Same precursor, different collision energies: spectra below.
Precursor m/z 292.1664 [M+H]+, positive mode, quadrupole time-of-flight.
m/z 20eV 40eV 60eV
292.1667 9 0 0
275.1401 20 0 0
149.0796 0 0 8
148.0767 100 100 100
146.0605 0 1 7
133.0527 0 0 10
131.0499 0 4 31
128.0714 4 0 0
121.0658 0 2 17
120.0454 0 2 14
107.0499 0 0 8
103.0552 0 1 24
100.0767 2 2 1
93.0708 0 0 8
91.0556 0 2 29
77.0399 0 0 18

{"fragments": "275.1401 C15H19N2O3+; 148.0767 C9H10NO+; 131.0499 C9H7O+; 121.0658 C8H9O+; 120.0454 C7H6NO+; 103.0552 C8H7+; 91.0556 C7H7+; 77.0399 C6H5+", "formula": "C15H21N3O3", "smiles": "CC(C)(CNC(=O)C1NCCOc2ccccc21)C(N)=O"}
